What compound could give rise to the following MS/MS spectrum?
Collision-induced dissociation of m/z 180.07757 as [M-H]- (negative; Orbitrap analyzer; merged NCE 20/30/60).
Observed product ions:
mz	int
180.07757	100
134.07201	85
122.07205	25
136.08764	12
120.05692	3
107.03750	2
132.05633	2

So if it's [M-H]-, the molecule itself is 180.07757 + 1.0073 = 181.0848 Da.
No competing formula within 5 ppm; C8H11N3O2 fits at -1.5 ppm with RDBE 5.
Consistent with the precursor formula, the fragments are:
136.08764 C7H10N3-, loss of carbon dioxide (CO2)
134.07201 C7H8N3-, loss of formic acid (or H2O + CO) (CH2O2)
122.07205 C6H8N3-, loss of C2H2O2
Assign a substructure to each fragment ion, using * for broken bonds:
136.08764 *Cn1nnc2c1CCCC2
134.07201 *Cn1nnc2c1CCCC2
122.07205 *n1nnc2c1CCCC2
Our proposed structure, O=C(O)Cn1nnc2c1CCCC2, matches the formula C8H11N3O2.
Caveat: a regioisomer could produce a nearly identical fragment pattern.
